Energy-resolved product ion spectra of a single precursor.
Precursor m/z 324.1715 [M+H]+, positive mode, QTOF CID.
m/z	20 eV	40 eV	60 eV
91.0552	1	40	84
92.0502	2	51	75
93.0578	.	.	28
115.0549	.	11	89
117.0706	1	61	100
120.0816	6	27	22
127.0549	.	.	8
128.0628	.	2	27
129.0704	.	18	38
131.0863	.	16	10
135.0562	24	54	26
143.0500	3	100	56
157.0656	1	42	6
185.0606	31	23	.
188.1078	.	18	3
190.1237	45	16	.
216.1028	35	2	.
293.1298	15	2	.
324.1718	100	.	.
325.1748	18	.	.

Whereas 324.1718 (C19H22N3O2+) is the most intense fragment under gentle conditions, 117.0706 (C9H9+) prevails under harsh ones.
Formula	C19H21N3O2
Smiles	CN1C(=O)CCC(C(=O)NCc2cccnc2)C1c1ccccc1
Name	1-methyl-6-oxo-2-phenyl-N-[(pyridin-3-yl)methyl]piperidine-3-carboxamide
